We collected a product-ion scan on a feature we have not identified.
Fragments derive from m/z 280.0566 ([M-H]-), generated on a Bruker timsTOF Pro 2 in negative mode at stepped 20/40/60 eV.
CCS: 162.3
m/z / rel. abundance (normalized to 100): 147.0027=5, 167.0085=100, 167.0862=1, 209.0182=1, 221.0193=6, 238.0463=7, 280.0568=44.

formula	C12H12FN3O2S
smiles	CC(=O)NCCC(=O)Nc1nc2ccc(F)cc2s1
